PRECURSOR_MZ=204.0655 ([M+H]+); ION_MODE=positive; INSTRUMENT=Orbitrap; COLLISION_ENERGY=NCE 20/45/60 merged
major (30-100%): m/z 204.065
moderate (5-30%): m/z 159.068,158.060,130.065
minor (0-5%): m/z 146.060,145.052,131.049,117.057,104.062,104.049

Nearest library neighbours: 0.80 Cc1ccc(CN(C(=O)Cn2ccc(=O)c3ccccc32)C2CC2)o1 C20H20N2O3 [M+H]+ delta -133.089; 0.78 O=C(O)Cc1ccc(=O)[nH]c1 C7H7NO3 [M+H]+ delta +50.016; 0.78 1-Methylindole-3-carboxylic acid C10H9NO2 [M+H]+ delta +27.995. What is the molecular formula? C11H9NO3. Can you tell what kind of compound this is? Quinolines and derivatives. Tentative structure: O=C(O)Cn1ccc(=O)c2ccccc21.
